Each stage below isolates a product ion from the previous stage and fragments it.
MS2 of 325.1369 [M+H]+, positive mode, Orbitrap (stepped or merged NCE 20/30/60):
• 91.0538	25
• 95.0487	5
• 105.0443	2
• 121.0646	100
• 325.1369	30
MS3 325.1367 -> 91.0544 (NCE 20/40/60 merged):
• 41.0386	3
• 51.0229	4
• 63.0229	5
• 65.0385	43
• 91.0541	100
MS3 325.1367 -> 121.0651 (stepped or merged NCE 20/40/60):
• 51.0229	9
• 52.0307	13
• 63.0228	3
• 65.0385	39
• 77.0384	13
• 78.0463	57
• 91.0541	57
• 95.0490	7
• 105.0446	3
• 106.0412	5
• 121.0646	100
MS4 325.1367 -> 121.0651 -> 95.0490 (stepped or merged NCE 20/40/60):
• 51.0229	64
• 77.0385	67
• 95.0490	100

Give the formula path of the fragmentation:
C19H21N2OS+ -(C12H14N2OS)-> C7H7+
C19H21N2OS+ -(C11H12N2S)-> C8H9O+ -(C2H2)-> C6H7O+
Question: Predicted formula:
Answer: C19H20N2OS
Question: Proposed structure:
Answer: C(#N)c1cc2c(nc1SCc1ccccc1OC)CCCCC2
